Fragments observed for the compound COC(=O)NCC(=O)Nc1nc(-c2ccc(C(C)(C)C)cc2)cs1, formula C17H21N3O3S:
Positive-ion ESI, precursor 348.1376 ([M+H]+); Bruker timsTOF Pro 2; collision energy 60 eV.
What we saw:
88.041 | 7 (C3H6NO2+); 91.055 | 20; 117.058 | 2; 118.065 | 3; 123.027 | 4; 135.027 | 40; 150.038 | 14; 160.022 | 3 (C9H6NS+); 177.049 | 100 (C9H9N2S+); 189.049 | 6 (C10H9N2S+); 203.028 | 20 (C10H7N2OS+); 203.064 | 9; 217.080 | 27 (C12H13N2S+); 233.112 | 6 (C13H17N2S+); 243.059 | 2 (C13H11N2OS+); 259.090 | 2 (C14H15N2OS+)
